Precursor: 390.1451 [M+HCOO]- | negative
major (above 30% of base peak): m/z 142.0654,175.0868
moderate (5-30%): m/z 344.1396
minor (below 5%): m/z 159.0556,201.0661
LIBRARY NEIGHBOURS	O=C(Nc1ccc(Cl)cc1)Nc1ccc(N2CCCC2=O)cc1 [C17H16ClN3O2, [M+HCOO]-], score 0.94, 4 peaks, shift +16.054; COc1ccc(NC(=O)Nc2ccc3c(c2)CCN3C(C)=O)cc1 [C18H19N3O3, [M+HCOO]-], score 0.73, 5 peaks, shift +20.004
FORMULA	C21H19N3O2
PRECURSOR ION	C22H20N3O4-
SMILES	CC(=O)N1CCc2cc(NC(=O)Nc3cccc4ccccc34)ccc21
INSTRUMENT	Orbitrap ID-X
COLLISION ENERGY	20% (normalized)
